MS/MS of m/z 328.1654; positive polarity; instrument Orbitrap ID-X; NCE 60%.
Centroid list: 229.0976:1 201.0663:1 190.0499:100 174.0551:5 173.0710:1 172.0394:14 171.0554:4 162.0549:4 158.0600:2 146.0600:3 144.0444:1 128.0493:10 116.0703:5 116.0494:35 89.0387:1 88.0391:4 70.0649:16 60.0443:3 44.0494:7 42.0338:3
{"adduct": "[M+H]+", "formula": "C18H21N3O3", "smiles": "CCCOc1nc2ccccc2cc1C(=O)N1CCCNC(=O)C1"}
